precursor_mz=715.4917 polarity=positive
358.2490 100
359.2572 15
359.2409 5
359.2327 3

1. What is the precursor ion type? [2M+H]+
2. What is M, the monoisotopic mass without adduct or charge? 357.2416
3. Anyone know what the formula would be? C21H31N3O2
4. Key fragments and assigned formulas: 358.2490 C21H32N3O2+
5. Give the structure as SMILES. O=C(CCC1CCNCC1)Nc1ccc(C(=O)N2CCCCCC2)cc1
6. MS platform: Bruker timsTOF Pro 2
7. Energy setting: 40 eV
8. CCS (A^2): 276.8
